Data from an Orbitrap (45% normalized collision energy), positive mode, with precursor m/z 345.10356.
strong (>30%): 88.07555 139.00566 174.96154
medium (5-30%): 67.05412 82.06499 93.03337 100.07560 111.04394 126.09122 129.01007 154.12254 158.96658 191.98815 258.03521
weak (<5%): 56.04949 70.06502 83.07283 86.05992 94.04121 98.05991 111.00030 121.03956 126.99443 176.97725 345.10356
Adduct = [M+H]+
Candidate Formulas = C15H21ClN2O3S (+0.4 ppm), C15H18ClF5O (-1.0 ppm), C10H22Cl2N6OS (+2.9 ppm), C9H16F3N6O3P (-3.1 ppm), C24H12N2O (+3.8 ppm); 49 CHNOPSFCl formulas within 5 ppm
Formula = C15H21ClN2O3S
Fragments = 258.03521 C11H13ClNO2S+, 191.98815 C6H7ClNO2S+, 174.96154 C6H4ClO2S+, 154.12254 C9H16NO+, 126.09122 C7H12NO+, 88.07555 C4H10NO+, 82.06499 C5H8N+, 67.05412 C5H7+
Groups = tertiary amine; sulfonamide; benzene ring; morpholine; aryl chloride
Smiles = O=S(=O)(NCC1(N2CCOCC2)CCC1)c1ccccc1Cl
